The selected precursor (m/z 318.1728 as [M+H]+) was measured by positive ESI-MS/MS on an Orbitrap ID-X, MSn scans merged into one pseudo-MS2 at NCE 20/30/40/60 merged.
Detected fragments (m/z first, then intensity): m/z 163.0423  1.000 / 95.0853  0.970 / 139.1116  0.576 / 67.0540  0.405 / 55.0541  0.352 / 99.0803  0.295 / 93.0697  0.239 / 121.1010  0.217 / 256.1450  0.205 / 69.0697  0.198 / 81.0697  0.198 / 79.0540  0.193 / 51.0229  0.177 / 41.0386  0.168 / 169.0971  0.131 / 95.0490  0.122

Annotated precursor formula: C15H28NO4S+. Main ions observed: 163.0423 C6H11O3S+; 139.1116 C9H15O+; 95.0853 C7H11+; 67.0540 C5H7+; 55.0541 C4H7+. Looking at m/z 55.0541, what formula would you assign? C4H7+. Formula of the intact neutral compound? C15H27NO4S. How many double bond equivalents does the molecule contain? 3. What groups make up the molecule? sulfonamide. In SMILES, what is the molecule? O=S(=O)(CCC1CCOC1)NC1CCCC12CCOCC2.
